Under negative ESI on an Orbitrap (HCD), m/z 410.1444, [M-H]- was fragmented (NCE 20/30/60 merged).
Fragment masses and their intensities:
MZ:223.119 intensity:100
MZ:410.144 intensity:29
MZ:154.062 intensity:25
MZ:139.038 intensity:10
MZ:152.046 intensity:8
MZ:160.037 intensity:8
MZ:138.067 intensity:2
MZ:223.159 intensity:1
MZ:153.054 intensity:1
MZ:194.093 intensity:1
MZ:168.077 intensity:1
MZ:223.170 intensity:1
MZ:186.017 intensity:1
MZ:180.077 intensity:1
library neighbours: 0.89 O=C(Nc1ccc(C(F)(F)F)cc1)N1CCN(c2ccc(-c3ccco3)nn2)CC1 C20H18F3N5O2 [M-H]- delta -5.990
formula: C18H20F3N5O3
precursor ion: C18H19F3N5O3-
fragments: 223.119 C10H15N4O2-, 154.062 C6H8N3O2-, 152.046 C6H6N3O2-
groups: methoxy, urea, benzene ring, piperazine, pyrimidine, trifluoromethyl
smiles: COc1cc(N2CCN(C(=O)Nc3cccc(C(F)(F)F)c3)CC2)nc(OC)n1
